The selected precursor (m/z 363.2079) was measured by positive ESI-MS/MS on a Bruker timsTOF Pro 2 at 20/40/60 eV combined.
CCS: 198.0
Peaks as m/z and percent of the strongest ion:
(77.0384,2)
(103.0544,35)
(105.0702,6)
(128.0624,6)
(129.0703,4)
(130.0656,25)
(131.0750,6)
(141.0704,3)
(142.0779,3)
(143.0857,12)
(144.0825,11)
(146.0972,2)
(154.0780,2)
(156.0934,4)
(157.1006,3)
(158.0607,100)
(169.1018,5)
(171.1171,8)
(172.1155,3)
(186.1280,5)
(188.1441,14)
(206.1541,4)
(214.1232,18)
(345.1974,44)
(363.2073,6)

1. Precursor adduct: [M+H]+
2. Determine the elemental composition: C23H26N2O2
3. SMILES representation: Cc1cccc(CC2(O)CCN(C(=O)c3cc4ccc(C)cc4[nH]3)CC2)c1
